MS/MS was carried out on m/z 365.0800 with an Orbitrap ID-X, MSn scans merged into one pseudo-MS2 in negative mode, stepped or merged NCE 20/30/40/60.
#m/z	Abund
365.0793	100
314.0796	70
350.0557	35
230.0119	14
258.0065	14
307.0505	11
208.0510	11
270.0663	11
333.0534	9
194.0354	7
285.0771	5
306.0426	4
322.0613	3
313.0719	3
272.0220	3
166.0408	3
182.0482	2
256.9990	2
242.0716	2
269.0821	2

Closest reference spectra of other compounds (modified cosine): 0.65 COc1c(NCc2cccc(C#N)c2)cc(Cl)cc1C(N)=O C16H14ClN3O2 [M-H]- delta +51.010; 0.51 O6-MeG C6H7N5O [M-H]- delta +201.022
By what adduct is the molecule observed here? [M-H]-
If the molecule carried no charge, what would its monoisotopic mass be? 366.0884
Which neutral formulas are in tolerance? C10H21Cl2FN4O5 (-0.1 ppm), C19H15ClN4O2 (-2.9 ppm), C12H15ClN10S (-4.8 ppm); 76 CHNOPSFCl formulas within 5 ppm
From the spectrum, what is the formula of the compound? C19H15ClN4O2
Determine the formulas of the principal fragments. 350.0557 C18H11ClN4O2-, 314.0796 C18H10N4O2-, 258.0065 C12H5ClN3O2-, 230.0119 C11H5ClN3O-, 208.0510 C12H6N3O-
What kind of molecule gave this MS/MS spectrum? Pyridoindoles
Structure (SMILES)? c1cncc2[nH]c3c(NC(=O)c4cccnc4C)c(OC)c(Cl)cc3c12
